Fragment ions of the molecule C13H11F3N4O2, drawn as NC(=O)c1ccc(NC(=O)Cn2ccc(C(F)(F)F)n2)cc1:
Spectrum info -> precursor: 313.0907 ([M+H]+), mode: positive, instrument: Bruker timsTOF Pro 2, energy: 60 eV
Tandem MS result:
68.995 10% <CF3+>
75.004 19%
77.039 41% <C6H5+>
78.034 22%
79.029 30% <C4H3N2+>
79.055 14% <C6H7+>
90.034 10% <C6H4N+>
92.050 35% <C6H6N+>
94.066 13%
99.036 52% <C4H4FN2+>
101.020 68%
102.015 21% <C4H2F2N+>
104.050 38%
106.066 45%
120.045 50% <C7H6NO+>
122.021 16%
129.027 27%
132.045 32%
146.024 16% <C8H4NO2+>
149.033 100% <C5H4F3N2+>
CCS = 174.1
